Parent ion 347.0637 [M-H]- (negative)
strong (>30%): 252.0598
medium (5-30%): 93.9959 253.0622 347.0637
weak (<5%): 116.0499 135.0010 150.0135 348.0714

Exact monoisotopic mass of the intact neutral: 348.0715
Which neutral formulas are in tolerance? C25H13Cl (+1.1 ppm), C15H16N4O2S2 (-1.4 ppm), C12H15ClF2N6S (-7.4 ppm); 117 CHNOPSFCl formulas within 10 ppm
Give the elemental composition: C15H16N4O2S2
What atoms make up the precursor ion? C15H15N4O2S2-
Annotate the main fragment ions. 252.0598 C14H10N3S-; 93.9959 CH4NO2S-
Assigned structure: CNS(=O)(=O)Cc1ccccc1CNc1ncnc2ccsc12
MS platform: Bruker timsTOF Pro 2
Which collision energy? 20 eV
Collision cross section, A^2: 197.0
